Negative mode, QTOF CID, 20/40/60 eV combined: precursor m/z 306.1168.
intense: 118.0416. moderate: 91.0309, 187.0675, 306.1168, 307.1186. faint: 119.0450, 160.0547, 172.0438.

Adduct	[M-H]-
Candidate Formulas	C14H15F2N5O (-1.3 ppm), C17H14FN5 (+2.5 ppm), C11H21F4NO2S (+3.8 ppm); 30 CHNOPSFCl formulas within 10 ppm
Formula	C17H14FN5
Fragments	187.0675 C11H8FN2-, 118.0416 C6H4N3-
Smiles	CC(Nc1ccnc2cc(F)ccc12)c1nnc2ccccn12
